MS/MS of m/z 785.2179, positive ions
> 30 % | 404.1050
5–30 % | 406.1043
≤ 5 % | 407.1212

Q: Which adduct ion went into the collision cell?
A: [2M+Na]+
Q: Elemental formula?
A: C20H19N3O3S
Q: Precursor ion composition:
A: C40H38N6NaO6S2+
Q: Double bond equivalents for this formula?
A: 13
Q: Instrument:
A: Bruker timsTOF Pro 2
Q: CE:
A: 40 eV
Q: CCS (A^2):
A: 273.3
